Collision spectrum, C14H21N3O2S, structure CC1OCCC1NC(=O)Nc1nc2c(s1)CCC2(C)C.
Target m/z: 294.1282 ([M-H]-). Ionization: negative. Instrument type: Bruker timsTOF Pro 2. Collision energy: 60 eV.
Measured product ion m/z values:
65.0135 , 0.09 "C3HN2-" / 67.0298 , 0.06 "C3H3N2-" / 72.0049 , 0.06 / 83.9915 , 0.68 "C3H2NS-" / 97.9939 , 0.07 "C3H2N2S-" / 111.0023 , 0.85 "C4H3N2S-" / 140.0545 , 1.00 "C7H10NS-" / 167.0662 , 0.08 "C8H11N2S-"
Collision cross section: 178.0
